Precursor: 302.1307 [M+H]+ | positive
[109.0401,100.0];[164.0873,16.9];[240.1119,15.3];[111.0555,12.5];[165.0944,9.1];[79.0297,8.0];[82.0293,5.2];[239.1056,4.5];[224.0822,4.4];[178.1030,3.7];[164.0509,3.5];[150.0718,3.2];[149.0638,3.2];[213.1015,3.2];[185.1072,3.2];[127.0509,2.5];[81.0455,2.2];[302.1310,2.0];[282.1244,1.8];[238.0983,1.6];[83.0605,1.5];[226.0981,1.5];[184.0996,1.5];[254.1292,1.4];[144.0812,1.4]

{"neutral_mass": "301.1227", "formula": "C16H16FN3O2", "fragments": "240.1119 C14H14N3O+, 165.0944 C10H12FN+, 164.0873 C10H11FN+, 111.0555 C5H7N2O+, 109.0401 C5H5N2O+", "groups": "amide; methoxy; benzene ring; aryl fluoride", "smiles": "COc1cncc(C(=O)N2CCCc3c(C)ccc(F)c32)n1", "instrument": "Bruker timsTOF Pro 2", "collision_energy": "40 eV", "ccs": "166.2"}
